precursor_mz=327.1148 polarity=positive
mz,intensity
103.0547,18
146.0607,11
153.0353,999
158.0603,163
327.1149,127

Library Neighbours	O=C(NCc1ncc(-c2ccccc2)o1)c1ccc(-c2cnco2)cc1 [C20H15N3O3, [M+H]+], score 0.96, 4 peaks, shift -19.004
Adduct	[M+H]+
Candidate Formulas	C18H15FN2O3 (+2.6 ppm), C10H19F5N2O2S (-3.7 ppm), C23H15FO (-9.7 ppm); 66 CHNOPSFCl formulas within 10 ppm
Formula	C18H15FN2O3
Precursor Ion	C18H16FN2O3+
Smiles	COc1ccc(C(=O)NCc2ncc(-c3ccccc3)o2)cc1F
Name	3-fluoro-4-methoxy-N-[(5-phenyl-1,3-oxazol-2-yl)methyl]benzamide
Instrument	Bruker timsTOF Pro 2
Collision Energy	20 eV
Ccs	181.3
